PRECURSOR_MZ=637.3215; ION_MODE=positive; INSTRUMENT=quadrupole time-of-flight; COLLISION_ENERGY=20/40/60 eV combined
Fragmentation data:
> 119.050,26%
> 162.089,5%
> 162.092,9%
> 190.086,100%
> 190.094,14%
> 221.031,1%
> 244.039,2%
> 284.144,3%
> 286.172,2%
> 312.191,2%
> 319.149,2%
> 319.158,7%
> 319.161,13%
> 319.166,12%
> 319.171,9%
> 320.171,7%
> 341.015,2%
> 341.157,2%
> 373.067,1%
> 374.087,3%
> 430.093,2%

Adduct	[2M+H]+
Neutral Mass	318.1580
Formula	C17H22N2O4
Smiles	Cc1ccc(C(=O)N(C)CC(=O)N2CCCC(C(=O)O)C2)cc1
